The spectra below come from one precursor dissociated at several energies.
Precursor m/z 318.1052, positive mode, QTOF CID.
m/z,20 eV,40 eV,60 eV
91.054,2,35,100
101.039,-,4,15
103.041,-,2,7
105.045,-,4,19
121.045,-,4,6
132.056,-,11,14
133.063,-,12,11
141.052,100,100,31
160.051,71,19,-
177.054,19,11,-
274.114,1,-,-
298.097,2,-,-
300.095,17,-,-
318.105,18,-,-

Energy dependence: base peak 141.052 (C8H7F2+) at low CE -> 91.054 (C7H7+) at high CE.
adduct: [M+H]+
fragments: 300.095 C16H12F2N3O+, 177.054 C8H7N3O2+, 141.052 C8H7F2+, 132.056 C7H6N3+, 101.039 C8H5+, 91.054 C7H7+
formula: C16H13F2N3O2
smiles: FC(F)c1ccc(CNc2ccc3[nH]nc(C(=O)O)c3c2)cc1
name: 5-({[4-(difluoromethyl)phenyl]methyl}amino)-1H-indazole-3-carboxylic acid
